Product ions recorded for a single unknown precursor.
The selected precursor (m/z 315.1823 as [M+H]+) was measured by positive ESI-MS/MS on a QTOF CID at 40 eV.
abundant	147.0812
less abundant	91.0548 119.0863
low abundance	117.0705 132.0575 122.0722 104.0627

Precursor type [M+H]+; M(neutral) = 315.1823 - 1.0073 = 314.1750 Da.
Mass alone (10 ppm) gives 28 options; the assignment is C17H22N4O2, error +2.4 ppm, RDBE 9.
The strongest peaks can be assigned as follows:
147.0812 C10H11O+, loss of C7H12N4O
119.0863 C9H11+, loss of C8H12N4O2
91.0548 C7H7+, loss of C10H16N4O2; benzyl/tropylium
Observed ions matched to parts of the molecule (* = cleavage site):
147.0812 *C(=O)c1ccc(C(C)C)cc1
119.0863 *c1ccc(C(C)C)cc1
In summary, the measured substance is CC(C)c1ccc(C(=O)NCc2nnc(C3CCOC3)[nH]2)cc1, of composition C17H22N4O2.
